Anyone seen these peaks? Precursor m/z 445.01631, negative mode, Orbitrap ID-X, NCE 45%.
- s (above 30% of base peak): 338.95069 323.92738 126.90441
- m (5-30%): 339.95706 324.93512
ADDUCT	[M-H]-
NEUTRAL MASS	446.0240
FORMULA	C18H15IN4O2
FRAGMENTS	339.95706 C11H7IN3O2-, 338.95069 C11H6IN3O2-, 324.93512 C10H4IN3O2-, 323.92738 C10H3IN3O2-, 126.90441 I-
GROUPS	methoxy, benzene ring, pyridine, imidazole
SMILES	COc1cc2c(cc1I)ncc1[nH]c(=O)n(C(C)c3ccccn3)c12
